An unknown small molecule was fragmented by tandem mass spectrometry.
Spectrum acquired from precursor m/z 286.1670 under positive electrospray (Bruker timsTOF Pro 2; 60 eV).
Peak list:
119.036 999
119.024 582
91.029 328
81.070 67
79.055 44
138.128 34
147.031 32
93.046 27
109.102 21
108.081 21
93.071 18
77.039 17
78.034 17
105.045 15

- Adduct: [M+H]+
- Monoisotopic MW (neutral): 285.1590
- m/z 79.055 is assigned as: C6H7+
- Precursor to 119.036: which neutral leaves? C10H17NO
- Empirical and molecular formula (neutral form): C15H19N5O
- Sum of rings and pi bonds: 9
- Which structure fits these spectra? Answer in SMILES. C12CCCC1N(C(=O)c1ccc3[nH]nnc3n1)CC2(C)C
